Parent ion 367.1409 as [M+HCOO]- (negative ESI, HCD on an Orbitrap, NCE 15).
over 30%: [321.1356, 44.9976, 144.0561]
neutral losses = CH2O2 (formic acid from the adduct) to 321.1356
formula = C18H18N4O2
smiles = COc1ccc(C(=O)NCCn2ccnc2-c2cccnc2)cc1
